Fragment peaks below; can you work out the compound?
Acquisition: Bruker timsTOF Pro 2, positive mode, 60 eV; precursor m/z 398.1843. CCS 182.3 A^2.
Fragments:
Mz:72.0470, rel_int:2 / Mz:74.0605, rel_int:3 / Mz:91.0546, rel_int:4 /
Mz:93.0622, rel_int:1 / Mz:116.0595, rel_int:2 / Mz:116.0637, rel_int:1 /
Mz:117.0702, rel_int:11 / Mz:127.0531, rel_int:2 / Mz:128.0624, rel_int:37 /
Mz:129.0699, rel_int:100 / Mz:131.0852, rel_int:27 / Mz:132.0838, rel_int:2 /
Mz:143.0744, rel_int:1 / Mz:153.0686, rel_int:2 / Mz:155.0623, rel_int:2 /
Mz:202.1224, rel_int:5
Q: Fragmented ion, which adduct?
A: [M+Na]+
Q: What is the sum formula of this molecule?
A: C23H25N3O2
Q: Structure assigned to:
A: 4'-({3-[(2-methylphenyl)methyl]-1,2,4-oxadiazol-5-yl}methyl)-2,3-dihydrospiro[indene-1,2'-morpholine]
Q: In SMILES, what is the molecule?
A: Cc1ccccc1Cc1noc(CN2CCOC3(CCc4ccccc43)C2)n1
